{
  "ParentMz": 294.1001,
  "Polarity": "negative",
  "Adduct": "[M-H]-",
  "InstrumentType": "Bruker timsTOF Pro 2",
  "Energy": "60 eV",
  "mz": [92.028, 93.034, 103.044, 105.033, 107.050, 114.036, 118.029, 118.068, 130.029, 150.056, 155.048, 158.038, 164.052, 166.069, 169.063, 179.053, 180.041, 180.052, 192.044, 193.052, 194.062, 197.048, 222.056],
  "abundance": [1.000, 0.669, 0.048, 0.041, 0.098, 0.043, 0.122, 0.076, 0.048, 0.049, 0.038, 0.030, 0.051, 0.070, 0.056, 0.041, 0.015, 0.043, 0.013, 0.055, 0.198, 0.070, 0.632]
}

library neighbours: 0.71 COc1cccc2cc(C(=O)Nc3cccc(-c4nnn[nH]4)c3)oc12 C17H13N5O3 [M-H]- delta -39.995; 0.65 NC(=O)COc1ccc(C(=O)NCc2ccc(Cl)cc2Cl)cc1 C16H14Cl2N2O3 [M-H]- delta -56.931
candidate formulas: C15H13N5O2 (+1.5 ppm), C7H14F5N5O2 (+2.1 ppm), C10H13F4N5O (+5.9 ppm), C12H19F2NO3S (+6.8 ppm), C12H17N5O2S (-9.9 ppm); 29 CHNOPSFCl formulas within 10 ppm
formula: C15H13N5O2
smiles: COc1cccc(C(=O)Nc2ccc(-c3nnn[nH]3)cc2)c1
